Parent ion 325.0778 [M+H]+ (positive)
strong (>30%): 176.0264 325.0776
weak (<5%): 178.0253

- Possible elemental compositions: C8H17ClN8S2 (-0.3 ppm), C15H14ClF5 (+0.3 ppm), C10H20ClF3N2S2 (-1.0 ppm), C15H17ClN2O2S (+1.8 ppm), C16H15F2O3P (-6.7 ppm); 91 CHNOPSFCl formulas within 10 ppm
- Which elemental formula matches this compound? C15H17ClN2O2S
- Annotated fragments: 176.0264 C10H7ClN+
- Connectivity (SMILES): O=S1(=O)CCCC(NCc2c(Cl)ccc3cccnc23)C1
- Instrument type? Bruker timsTOF Pro 2
- Collision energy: 20 eV
- CCS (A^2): 169.8
